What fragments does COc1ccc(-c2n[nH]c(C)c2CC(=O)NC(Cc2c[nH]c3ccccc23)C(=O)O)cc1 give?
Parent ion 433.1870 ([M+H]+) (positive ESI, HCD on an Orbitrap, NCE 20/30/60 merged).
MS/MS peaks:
high: [201.102 [C12H13N2O+], 229.097 [C13H13N2O2+]]
mid: [160.076 [C10H10NO+], 433.187 [C24H25N4O4+], 186.079 [C11H10N2O+], 188.071 [C11H10NO2+], 159.092 [C10H11N2+], 387.182 [C23H23N4O2+], 184.076 [C12H10NO+], 146.060, 145.052, 133.065, 169.052 [C11H7NO+]]
low: [174.091 [C11H12NO+], 130.065 [C9H8N+], 205.097 [C11H13N2O2+], 170.060 [C11H8NO+], 247.108 [C13H15N2O3+], 132.081 [C9H10N+], 246.124 [C13H16N3O2+]]
